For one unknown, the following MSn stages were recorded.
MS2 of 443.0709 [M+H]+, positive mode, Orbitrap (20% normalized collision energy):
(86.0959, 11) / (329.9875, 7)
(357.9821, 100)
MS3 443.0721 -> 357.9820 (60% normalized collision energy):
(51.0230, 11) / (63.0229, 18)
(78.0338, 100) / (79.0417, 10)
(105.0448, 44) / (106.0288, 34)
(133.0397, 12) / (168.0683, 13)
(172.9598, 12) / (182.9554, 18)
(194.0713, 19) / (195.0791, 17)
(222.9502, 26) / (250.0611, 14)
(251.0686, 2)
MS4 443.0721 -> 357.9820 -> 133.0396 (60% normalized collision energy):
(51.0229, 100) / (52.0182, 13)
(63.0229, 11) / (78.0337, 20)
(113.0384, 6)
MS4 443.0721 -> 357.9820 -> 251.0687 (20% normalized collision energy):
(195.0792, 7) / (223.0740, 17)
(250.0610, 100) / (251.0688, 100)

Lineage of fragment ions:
C20H20BrN4O3+ -(C5H11N)-> C15H9BrN3O3+ -(C8H4BrNO2)-> C7H5N2O+
C20H20BrN4O3+ -(C5H11N)-> C15H9BrN3O3+ -(CBrO)-> C14H9N3O2+
Q: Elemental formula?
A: C20H19BrN4O3
Q: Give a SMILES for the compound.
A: O=C(Cn1cc(-c2nc(-c3cccc(Br)c3)no2)ccc1=O)NC1CCCC1
